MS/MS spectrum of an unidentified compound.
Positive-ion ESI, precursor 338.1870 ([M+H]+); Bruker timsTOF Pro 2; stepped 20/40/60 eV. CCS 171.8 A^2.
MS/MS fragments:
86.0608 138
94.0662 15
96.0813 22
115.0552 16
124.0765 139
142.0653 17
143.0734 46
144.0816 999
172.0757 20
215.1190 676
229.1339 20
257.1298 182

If [M+H]+ is correct, the neutral compound is 338.1870 - 1.0073 = 337.1797 Da.
Note: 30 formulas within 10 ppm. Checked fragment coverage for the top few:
C20H23N3O2 +2.1 ppm, 97%
C13H20FN9O +6.6 ppm, 91%
C17H27N3O2S -7.9 ppm, 90%
The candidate C20H23N3O2 wins on explained fragment intensity; error +2.1 ppm, RDBE 11.
Taking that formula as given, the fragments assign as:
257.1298 C15H17N2O2+, loss of C5H7N
215.1190 C13H15N2O+, loss of C7H9NO
144.0816 C10H10N+, loss of C10H14N2O2
143.0734 C10H9N+, loss of C10H15N2O2
124.0765 C7H10NO+, loss of C13H14N2O
86.0608 C4H8NO+, loss of C16H16N2O
Possible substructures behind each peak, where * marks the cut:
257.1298 *C1COCCN1C(=O)Cc1c[nH]c2c(C)cccc12
215.1190 *CCN(*)C(=O)Cc1c[nH]c2c(C)cccc12
144.0816 *Cc1c[nH]c2c(C)cccc12
143.0734 *Cc1c[nH]c2c(C)cccc12
The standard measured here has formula C20H23N3O2 and structure Cc1cccc2c(CC(=O)N3CCOCC3c3cccn3C)c[nH]c12.
